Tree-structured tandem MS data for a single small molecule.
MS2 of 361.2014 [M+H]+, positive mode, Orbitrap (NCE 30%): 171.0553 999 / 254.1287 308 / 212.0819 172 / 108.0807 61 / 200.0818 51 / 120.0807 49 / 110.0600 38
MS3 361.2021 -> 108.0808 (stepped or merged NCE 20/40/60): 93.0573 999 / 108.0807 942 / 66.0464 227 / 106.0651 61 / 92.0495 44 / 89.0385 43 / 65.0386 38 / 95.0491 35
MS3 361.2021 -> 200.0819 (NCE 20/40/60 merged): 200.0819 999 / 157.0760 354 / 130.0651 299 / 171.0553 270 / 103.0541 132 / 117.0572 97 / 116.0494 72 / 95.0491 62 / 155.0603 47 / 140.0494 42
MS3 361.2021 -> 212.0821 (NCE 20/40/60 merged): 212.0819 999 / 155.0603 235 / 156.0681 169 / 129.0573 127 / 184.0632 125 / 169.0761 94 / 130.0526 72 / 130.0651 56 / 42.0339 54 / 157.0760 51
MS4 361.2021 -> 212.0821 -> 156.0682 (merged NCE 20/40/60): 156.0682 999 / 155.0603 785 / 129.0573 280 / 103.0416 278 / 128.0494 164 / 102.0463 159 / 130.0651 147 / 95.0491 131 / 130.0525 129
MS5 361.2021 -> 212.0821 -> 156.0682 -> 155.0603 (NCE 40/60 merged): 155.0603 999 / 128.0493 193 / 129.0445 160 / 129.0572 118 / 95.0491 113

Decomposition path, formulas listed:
C22H25N4O+ -(C15H15N3O)-> C7H10N+
C22H25N4O+ -(C11H15N)-> C11H10N3O+
C22H25N4O+ -(C10H15N)-> C12H10N3O+
formula: C22H24N4O
name: N-methyl-N-phenyl-1-(1-phenyl-1H-pyrazole-5-carbonyl)piperidin-4-amine
smiles: CN(c1ccccc1)C1CCN(C(=O)c2ccnn2-c2ccccc2)CC1
